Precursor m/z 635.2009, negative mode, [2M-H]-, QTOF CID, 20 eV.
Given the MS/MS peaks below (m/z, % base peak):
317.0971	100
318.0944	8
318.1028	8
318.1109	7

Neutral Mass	318.1038
Formula	C16H18N2O3S
